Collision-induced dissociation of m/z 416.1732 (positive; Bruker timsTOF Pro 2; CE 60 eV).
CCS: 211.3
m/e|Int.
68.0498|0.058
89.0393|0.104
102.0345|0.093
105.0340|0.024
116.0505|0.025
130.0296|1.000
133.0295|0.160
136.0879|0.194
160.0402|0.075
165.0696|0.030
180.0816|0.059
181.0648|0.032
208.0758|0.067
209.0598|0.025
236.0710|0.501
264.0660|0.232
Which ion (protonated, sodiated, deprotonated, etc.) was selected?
[M+H]+
What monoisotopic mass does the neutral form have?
415.1644
What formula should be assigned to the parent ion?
C23H22N5O3+
Q: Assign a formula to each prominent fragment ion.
264.0660 C16H10NO3+, 236.0710 C15H10NO2+, 160.0402 C9H6NO2+, 136.0879 C7H10N3+, 133.0295 C8H5O2+, 130.0296 C8H4NO+, 102.0345 C7H4N+, 89.0393 C7H5+
Fragment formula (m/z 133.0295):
C8H5O2+
The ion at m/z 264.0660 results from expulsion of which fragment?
C7H12N4
Molecular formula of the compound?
C23H21N5O3
Total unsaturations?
16
Moieties:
amide; imide; benzene ring
Predicted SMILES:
Cc1nc2n(n1)CCCC2NC(=O)c1ccc(CN2C(=O)c3ccccc3C2=O)cc1
